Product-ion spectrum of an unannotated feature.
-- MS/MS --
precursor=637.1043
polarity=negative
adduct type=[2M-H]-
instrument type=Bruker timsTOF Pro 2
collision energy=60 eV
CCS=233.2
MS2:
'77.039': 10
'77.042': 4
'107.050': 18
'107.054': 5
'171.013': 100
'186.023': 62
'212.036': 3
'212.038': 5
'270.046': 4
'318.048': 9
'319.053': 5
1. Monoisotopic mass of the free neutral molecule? 319.0548
2. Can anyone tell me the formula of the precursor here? C24H33N2O10S4-
3. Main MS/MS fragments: 318.048 C12H16NO5S2-; 186.023 C7H8NO3S-; 171.013 C7H7O3S-; 107.050 C7H7O-; 77.039 C6H5-
4. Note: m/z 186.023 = C7H8NO3S-
5. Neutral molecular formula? C12H17NO5S2
6. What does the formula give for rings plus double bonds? 5
7. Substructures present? carboxylic acid, methoxy, sulfonamide, thioether, benzene ring
8. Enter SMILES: COc1ccccc1S(=O)(=O)NC(CCSC)C(=O)O
